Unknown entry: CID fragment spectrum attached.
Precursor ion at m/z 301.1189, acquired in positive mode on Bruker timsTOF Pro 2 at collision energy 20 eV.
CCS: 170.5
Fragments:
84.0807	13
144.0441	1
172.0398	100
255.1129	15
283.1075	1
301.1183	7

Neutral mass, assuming [M+H]+: 301.1189 - 1.0073 = 300.1116 Da.
My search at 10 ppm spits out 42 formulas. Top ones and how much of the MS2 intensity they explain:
C9H16N8O2S -0.2 ppm, 100%
C16H16N2O4 +2.1 ppm, 100%
C8H20N4O6S +4.2 ppm, 100%
C14H13FN6O -6.2 ppm, 100%
Parsimony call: C16H16N2O4 (+2.1 ppm, RDBE 10) beats C9H16N8O2S, which covers the fragments equally but needs more heteroatom kinds.
Fragment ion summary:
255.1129 C15H15N2O2+, loss of formic acid (or H2O + CO) (CH2O2)
172.0398 C10H6NO2+, loss of C6H11NO2
84.0807 C5H10N+, loss of C11H7NO4; tetrahydropyridinium (piperidine type)
Annotated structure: 1-[3-(1,3-oxazol-5-yl)benzoyl]piperidine-2-carboxylic acid (C16H16N2O4), C1CCCC(C(=O)O)N1C(=O)c1cccc(-c2cnco2)c1
